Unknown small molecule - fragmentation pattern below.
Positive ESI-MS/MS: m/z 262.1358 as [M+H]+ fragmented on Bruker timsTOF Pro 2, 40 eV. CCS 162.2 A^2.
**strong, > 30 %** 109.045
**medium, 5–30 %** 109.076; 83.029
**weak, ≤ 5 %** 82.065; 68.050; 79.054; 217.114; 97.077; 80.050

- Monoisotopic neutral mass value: 261.1277
- Identify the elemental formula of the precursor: C14H17FN3O+
- Which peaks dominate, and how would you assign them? 109.076 C6H9N2+; 109.045 C7H6F+
- Suggest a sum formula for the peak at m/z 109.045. C7H6F+
- Identify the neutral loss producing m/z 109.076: C8H8FNO
- Are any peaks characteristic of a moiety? 109.045 = fluorobenzyl
- What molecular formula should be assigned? C14H16FN3O
- Anyone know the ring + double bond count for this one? 8
- Substructures: amide; benzene ring; pyrazole; aryl fluoride
- Suggested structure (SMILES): Cc1cc(C)n(CC(=O)NCc2ccccc2F)n1
